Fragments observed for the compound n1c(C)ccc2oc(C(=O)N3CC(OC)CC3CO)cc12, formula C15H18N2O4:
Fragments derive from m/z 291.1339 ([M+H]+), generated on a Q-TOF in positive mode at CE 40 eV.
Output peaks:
ProductMz	rel. int.	assignment
100.076	6	C5H10NO+
104.050	14	C7H6N+
106.066	12	C7H8N+
133.053	47	C8H7NO+
134.061	100	C8H8NO+
150.056	5
160.040	35	C9H6NO2+
162.056	38	C9H8NO2+
178.050	5
213.103	6	C13H13N2O+
245.129	10	C14H17N2O2+
291.135	32	C15H19N2O4+
